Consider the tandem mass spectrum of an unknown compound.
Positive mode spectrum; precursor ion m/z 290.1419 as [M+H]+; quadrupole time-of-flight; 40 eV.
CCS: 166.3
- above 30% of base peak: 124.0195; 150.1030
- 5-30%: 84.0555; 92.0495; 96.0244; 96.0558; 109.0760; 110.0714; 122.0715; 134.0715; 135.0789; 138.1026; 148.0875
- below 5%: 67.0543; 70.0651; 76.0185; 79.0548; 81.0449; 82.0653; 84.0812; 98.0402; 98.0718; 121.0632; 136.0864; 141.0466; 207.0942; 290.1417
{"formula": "C14H16FN5O", "smiles": "Cc1nc(C2CCCCN2C(=O)c2ccncc2F)n[nH]1", "name": "3-fluoro-4-[2-(5-methyl-1H-1,2,4-triazol-3-yl)piperidine-1-carbonyl]pyridine"}
